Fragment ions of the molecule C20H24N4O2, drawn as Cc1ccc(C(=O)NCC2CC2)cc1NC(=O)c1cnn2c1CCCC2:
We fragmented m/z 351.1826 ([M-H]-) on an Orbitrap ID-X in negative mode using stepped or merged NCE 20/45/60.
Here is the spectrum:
41.9982 9
106.0659 10
119.0612 26
121.0767 63
132.0452 10
203.1184 20
229.0975 13
351.1828 100
